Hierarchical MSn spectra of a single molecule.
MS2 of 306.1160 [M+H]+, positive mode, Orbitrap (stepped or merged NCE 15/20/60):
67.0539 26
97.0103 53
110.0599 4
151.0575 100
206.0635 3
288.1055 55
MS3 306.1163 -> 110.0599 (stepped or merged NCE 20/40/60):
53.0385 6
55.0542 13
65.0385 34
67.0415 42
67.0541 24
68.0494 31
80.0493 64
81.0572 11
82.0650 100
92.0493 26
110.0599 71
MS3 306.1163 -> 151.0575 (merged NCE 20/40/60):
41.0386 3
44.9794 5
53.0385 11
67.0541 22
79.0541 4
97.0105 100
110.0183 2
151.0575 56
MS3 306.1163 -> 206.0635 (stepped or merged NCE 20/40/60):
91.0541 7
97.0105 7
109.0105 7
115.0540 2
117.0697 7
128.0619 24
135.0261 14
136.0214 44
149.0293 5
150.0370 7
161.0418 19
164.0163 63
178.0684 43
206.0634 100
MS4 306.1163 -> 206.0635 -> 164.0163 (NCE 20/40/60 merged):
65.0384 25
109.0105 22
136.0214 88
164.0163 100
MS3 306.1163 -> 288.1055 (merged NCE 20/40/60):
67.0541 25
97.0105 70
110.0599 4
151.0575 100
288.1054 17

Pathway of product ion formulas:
C16H20NO3S+ -(C10H12O2S)-> C6H8NO+
C16H20NO3S+ -(C7H9NO3)-> C9H11S+
C16H20NO3S+ -(C5H8O2)-> C11H12NOS+ -(C3H6)-> C8H6NOS+
C16H20NO3S+ -(H2O)-> C16H18NO2S+
formula: C16H19NO3S
smiles: O=C(NCC(O)c1ccoc1)C1(c2cccs2)CCCC1
